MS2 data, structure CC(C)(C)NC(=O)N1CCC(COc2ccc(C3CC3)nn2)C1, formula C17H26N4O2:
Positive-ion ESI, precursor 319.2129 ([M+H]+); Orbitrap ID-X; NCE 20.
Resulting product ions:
dominant: 183.1494 [C10H19N2O+] | intermediate: 84.0806 [C5H10N+] 127.0865 [C6H11N2O+] | minor: 220.1449 [C12H18N3O+] 319.2135 [C17H27N4O2+]
